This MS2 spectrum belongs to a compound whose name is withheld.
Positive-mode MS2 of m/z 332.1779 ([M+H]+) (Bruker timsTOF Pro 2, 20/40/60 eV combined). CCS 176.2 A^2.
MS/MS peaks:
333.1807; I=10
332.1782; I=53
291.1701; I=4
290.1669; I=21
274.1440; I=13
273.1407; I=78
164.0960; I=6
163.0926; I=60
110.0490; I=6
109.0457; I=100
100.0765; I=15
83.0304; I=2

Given [M+H]+, one obtains M = 332.1779 - 1.0073 = 331.1706 Da.
Mass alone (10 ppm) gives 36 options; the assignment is C18H22FN3O2, error +3.1 ppm, RDBE 9.
Interpretation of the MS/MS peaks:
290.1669 C16H21FN3O+, loss of ketene (C2H2O)
273.1407 C16H18FN2O+, loss of C2H5NO
163.0926 C11H12F+, loss of C7H11N3O2
109.0457 C7H6F+, loss of C11H17N3O2; fluorobenzyl
100.0765 C5H10NO+, loss of C13H13FN2O
Bond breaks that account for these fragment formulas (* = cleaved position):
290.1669 *NC(C)(C)c1noc(C2(c3ccc(F)cc3)CCCC2)n1
273.1407 *C(C)(C)c1noc(C2(c3ccc(F)cc3)CCCC2)n1
163.0926 *C1(c2ccc(F)cc2)CCCC1
100.0765 *C(C)(C)NC(C)=O
Output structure CC(=O)NC(C)(C)c1noc(C2(c3ccc(F)cc3)CCCC2)n1, formula C18H22FN3O2.
Closely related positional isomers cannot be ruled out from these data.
